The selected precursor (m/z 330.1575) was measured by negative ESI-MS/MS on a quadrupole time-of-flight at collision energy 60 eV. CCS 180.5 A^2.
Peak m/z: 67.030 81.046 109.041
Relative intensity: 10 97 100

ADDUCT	[M-H]-
CANDIDATE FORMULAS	C16H21N5O3 (+1.0 ppm), C10H27Cl2N7O (-1.9 ppm), C9H26N5O6P (+8.2 ppm); 36 CHNOPSFCl formulas within 10 ppm
FORMULA	C16H21N5O3
NAME	N-[(2R,3S)-2-(1-ethyl-1H-pyrazol-4-yl)oxan-3-yl]-2-hydroxy-6-methylpyrimidine-4-carboxamide
SMILES	CCn1cc(C2OCCCC2NC(=O)c2cc(C)nc(O)n2)cn1
